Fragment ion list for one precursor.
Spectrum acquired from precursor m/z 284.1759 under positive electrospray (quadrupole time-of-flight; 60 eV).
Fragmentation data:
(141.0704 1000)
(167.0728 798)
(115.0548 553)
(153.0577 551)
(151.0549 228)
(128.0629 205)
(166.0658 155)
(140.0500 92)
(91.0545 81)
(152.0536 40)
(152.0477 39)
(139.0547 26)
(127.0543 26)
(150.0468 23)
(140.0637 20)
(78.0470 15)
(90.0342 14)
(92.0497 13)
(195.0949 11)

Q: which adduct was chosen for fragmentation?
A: [M+H]+
Q: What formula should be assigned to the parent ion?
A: C17H22N3O+
Q: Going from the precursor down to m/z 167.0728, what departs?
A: C5H13N2O
Q: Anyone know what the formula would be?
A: C17H21N3O
Q: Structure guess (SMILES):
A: Cc1nc(-c2ccccc2)ccc1C(=O)NC(C)(C)CN
